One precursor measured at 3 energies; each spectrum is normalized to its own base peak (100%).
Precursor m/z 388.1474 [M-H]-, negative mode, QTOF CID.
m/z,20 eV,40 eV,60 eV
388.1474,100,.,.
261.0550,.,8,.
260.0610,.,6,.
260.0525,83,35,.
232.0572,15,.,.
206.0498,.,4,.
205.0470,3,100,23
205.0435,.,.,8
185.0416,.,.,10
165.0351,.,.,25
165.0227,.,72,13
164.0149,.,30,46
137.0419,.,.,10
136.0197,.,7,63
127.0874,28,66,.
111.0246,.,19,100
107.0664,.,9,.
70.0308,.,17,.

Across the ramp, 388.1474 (C20H20F2N3O3-) is the base peak at the low end and 111.0246 (C6H4FO-) at the high end.
For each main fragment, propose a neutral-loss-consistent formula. 260.0525 C14H8F2NO2-; 205.0470 C12H7F2O-; 165.0351 C12H5O-; 165.0227 C8H4FNO2-; 164.0149 C8H3FNO2-; 127.0874 C6H11N2O-; 111.0246 C6H4FO-; 70.0308 C3H4NO-. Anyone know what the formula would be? C20H21F2N3O3. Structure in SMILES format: CCN1CCN(C(=O)NCc2ccc(Oc3ccccc3F)c(F)c2)CC1=O.
